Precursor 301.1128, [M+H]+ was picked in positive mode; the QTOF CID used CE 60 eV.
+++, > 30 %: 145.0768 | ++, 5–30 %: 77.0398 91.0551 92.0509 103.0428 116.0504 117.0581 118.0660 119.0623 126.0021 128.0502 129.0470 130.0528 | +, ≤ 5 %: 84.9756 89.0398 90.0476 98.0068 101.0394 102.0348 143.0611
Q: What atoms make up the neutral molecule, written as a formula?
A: C15H16N4OS
Q: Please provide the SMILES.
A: Cc1nc(C(=O)N(C)Cc2nc3ccccc3n2C)cs1
Q: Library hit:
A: N,2-dimethyl-N-[(1-methyl-1H-1,3-benzodiazol-2-yl)methyl]-1,3-thiazole-4-carboxamide
